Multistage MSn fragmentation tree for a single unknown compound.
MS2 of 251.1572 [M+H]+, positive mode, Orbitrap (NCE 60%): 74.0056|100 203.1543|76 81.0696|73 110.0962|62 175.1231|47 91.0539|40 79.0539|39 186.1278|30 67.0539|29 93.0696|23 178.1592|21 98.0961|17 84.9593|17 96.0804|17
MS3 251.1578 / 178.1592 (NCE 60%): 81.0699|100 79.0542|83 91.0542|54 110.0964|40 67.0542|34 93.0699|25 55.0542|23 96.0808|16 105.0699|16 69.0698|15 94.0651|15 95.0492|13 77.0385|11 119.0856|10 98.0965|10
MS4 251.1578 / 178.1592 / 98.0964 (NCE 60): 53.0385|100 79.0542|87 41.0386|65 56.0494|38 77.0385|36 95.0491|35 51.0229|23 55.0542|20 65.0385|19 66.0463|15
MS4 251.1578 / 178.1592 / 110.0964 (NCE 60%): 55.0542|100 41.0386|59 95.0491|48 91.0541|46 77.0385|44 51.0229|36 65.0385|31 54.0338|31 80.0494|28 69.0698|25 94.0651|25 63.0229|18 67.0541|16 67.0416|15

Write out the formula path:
C14H23N2S+, minus C2H3NS gives C12H20N+, minus C6H8 gives C6H12N+
C14H23N2S+, minus C2H3NS gives C12H20N+, minus C5H8 gives C7H12N+
{"formula": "C14H22N2S", "smiles": "C1CCCCC12N=C(SC)NC1=C2CCCC1"}
